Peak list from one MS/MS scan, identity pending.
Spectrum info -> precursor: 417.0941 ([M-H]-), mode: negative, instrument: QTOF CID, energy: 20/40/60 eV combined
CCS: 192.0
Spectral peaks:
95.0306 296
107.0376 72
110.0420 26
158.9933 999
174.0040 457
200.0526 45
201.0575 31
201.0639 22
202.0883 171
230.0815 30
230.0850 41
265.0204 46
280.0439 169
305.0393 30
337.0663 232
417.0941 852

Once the [M-H]- adduct is accounted for, M = 417.0941 + 1.0073 = 418.1014 Da.
Of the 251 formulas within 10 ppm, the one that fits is C20H19FN2O5S (+3.6 ppm, RDBE 12).
Candidate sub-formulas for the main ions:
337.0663 C15H14FN2O4S-, loss of C5H4O
174.0040 C6H5FNO2S-, loss of C14H13NO3
158.9933 C6H4FO2S-, loss of C14H14N2O3
107.0376 C6H5NO-, loss of C14H13FNO4S
95.0306 C6H4F-, loss of C14H14N2O5S
Suggested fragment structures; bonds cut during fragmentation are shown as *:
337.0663 *NC(=O)CN(c1ccccc1OC)S(=O)(=O)c1ccc(F)cc1
174.0040 *N(*)S(=O)(=O)c1ccc(F)cc1
158.9933 *S(=O)(=O)c1ccc(F)cc1
95.0306 *c1ccc(F)cc1
Compound: COc1ccccc1N(CC(=O)NCc1ccco1)S(=O)(=O)c1ccc(F)cc1; Formula: C20H19FN2O5S
